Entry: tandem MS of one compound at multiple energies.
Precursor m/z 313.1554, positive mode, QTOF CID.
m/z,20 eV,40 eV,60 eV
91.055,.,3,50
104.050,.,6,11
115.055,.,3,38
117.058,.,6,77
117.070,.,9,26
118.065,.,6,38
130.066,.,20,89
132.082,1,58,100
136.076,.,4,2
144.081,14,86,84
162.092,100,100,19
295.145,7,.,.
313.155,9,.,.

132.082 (C9H10N+) becomes the base peak at high energy, while 162.092 (C10H12NO+) holds that role at low energy.
Which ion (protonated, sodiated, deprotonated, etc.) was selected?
[M+H]+
Deduce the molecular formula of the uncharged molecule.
C18H20N2O3
Propose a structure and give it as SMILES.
COc1cccc(NC(=O)CN2CC(O)Cc3ccccc32)c1
